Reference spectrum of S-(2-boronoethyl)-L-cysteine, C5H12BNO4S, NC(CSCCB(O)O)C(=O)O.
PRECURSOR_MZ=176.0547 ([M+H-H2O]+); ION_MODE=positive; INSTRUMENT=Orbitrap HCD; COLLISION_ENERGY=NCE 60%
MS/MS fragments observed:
large: m/z 58.995 [C2H3S+] 86.003
medium: m/z 86.990 [C3H3OS+] 102.018
small: m/z 63.998 79.021 [C2H7OS+] 45.014 [BH2O2+] 67.993
